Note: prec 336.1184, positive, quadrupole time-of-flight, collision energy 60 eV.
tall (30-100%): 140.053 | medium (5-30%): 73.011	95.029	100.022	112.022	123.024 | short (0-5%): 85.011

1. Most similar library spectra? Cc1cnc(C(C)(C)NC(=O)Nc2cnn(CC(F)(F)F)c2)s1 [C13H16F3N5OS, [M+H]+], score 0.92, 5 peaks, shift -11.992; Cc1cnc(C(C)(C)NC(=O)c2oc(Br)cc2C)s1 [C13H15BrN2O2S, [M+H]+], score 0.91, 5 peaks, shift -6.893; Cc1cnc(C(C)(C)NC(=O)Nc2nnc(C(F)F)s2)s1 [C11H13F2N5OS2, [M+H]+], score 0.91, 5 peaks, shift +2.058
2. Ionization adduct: [M+H]+
3. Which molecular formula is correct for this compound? C16H18FN3O2S
4. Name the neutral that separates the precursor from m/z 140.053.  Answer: C9H9FN2O2
5. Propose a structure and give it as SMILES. CC(C)(NC(=O)CNC(=O)c1cccc(F)c1)c1ncc(C)s1
